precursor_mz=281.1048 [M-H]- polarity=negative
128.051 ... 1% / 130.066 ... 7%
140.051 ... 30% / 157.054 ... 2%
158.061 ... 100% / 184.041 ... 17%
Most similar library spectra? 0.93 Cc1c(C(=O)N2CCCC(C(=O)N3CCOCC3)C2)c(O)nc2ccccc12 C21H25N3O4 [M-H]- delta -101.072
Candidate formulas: C15H14N4O2 (+1.4 ppm), C9H16F2N4O4 (-6.7 ppm), C7H19ClN8S (-7.5 ppm); 26 CHNOPSFCl formulas within 10 ppm
Top-ranked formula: C15H14N4O2
Can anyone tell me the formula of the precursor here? C15H13N4O2-
Proposed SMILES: Cc1c(C(=O)Nc2cnn(C)c2)c(O)nc2ccccc12
Instrument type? Bruker timsTOF Pro 2
Which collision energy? 40 eV
Collision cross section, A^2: 166.8
